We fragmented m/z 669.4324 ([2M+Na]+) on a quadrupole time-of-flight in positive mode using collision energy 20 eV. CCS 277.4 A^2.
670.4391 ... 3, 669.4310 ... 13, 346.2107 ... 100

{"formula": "C17H29N3O3"}
